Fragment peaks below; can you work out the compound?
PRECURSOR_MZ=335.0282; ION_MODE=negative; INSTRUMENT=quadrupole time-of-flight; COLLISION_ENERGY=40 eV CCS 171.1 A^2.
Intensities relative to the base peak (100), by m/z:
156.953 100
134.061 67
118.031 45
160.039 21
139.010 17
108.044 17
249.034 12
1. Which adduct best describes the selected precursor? [M-H]-
2. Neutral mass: 336.0351
3. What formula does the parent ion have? C13H11N4O3S2-
4. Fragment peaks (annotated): 156.953 C4HN2OS2-; 134.061 C8H8NO-; 118.031 C7H4NO-
5. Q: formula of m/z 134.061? C8H8NO-
6. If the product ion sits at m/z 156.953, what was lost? C9H10N2O2
7. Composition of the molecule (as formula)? C13H12N4O3S2
8. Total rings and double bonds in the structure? 10
9. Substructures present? amide; thioether; benzene ring
10. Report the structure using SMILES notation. NC(=O)C1CN(C(=O)CSc2nncs2)c2ccccc2O1
